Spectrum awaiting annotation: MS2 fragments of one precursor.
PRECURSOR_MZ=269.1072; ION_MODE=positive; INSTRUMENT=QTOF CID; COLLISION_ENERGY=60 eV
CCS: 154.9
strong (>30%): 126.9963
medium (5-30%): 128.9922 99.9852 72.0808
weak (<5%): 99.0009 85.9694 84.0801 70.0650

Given [M+H]+, one obtains M = 269.1072 - 1.0073 = 268.0999 Da.
21 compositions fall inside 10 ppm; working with C11H16N4O2S (+2.0 ppm; RDBE 6).
Breaking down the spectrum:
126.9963 C4H3N2OS+, loss of C7H14N2O
99.0009 C3H3N2S+, loss of C8H14N2O2
72.0808 C4H10N+, loss of C7H7N3O2S
Assign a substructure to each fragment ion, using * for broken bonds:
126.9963 *C(=O)Nc1nccs1
99.0009 *Nc1nccs1
72.0808 *CCN(*)CC
Record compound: 4-ethyl-3-oxo-N-(1,3-thiazol-2-yl)-1,4-diazepane-1-carboxamide [C11H16N4O2S] CCN1CCCN(C(=O)Nc2nccs2)CC1=O
